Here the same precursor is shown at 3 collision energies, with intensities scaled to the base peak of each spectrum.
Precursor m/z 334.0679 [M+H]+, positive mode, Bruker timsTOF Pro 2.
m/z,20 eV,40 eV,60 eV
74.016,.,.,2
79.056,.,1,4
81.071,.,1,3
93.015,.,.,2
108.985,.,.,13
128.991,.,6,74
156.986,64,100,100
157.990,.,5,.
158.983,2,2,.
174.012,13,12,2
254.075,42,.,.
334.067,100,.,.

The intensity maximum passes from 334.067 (C14H18ClFNO3S+) at low energy to 156.986 (C7H3ClFO+) at high energy.
Fragments: 254.075 C13H14ClFNO+, 174.012 C7H6ClFNO+, 156.986 C7H3ClFO+, 128.991 C6H3ClF+, 108.985 C6H2Cl+
Formula: C14H17ClFNO3S
Smiles: O=C(NC1CCCC(S(C)(=O)=O)C1)c1ccc(F)cc1Cl
